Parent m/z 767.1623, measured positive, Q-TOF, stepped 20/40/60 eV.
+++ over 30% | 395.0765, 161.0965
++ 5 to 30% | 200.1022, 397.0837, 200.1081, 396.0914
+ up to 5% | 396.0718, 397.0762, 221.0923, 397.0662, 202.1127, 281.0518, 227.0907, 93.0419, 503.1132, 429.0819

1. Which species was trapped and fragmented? [2M+Na]+
2. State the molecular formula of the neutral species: C15H15F3N4O2S
3. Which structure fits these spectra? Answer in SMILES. COc1ccc(C(NC(=O)Nc2nnc(C(F)(F)F)s2)C2CC2)cc1
